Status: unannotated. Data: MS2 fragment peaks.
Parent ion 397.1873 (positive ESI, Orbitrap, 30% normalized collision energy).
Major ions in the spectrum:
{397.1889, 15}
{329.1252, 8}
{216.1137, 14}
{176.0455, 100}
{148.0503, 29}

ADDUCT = [M+H]+
FORMULA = C21H24N4O4
SMILES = COc1ccc(OC)c(NC(=O)Cn2c(=O)n(C3CCCC3)c3ncccc32)c1
NAME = 2-{3-CYCLOPENTYL-2-OXO-1H,2H,3H-IMIDAZO[4,5-B]PYRIDIN-1-YL}-N-(2,5-DIMETHOXYPHENYL)ACETAMIDE
